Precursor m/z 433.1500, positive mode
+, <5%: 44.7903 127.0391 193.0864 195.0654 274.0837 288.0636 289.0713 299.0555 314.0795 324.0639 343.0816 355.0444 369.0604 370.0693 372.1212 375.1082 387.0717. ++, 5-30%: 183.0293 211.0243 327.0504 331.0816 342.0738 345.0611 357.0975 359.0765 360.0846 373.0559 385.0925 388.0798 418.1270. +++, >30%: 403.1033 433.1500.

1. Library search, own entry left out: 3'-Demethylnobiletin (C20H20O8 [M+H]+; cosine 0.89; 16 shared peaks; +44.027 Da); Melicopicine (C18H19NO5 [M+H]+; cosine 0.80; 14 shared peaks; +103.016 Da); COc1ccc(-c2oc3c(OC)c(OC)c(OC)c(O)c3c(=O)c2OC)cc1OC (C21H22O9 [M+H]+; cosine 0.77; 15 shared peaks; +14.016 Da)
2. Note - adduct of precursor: [M+H]+
3. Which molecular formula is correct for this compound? C22H24O9
4. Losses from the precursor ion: CH3 (a methyl radical) to 418.1270
5. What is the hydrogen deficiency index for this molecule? 11
6. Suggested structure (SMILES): COc1cc(-c2oc3c(OC)c(OC)cc(OC)c3c(=O)c2OC)cc(OC)c1OC
7. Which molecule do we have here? Hibiscetin heptamethyl ether
8. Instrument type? Orbitrap ID-X
9. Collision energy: merged NCE 20/45/60
